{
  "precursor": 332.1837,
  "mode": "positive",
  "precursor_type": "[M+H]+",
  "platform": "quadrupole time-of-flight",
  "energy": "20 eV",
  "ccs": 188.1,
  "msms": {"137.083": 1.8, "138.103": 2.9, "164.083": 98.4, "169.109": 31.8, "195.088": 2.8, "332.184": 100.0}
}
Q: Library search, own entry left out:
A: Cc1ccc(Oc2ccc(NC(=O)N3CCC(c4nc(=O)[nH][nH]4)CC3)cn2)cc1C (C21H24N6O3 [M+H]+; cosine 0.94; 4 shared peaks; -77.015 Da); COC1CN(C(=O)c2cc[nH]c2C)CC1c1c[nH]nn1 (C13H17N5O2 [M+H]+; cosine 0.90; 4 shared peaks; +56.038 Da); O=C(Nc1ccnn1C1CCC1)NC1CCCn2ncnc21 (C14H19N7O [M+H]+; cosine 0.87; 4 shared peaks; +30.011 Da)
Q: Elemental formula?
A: C15H21N7O2
Q: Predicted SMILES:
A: COC1CN(C(=O)Nc2cncc(N(C)C)c2)CC1c1c[nH]nn1
Q: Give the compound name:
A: rac-(3R,4R)-N-[5-(dimethylamino)pyridin-3-yl]-3-methoxy-4-(1H-1,2,3-triazol-4-yl)pyrrolidine-1-carboxamide
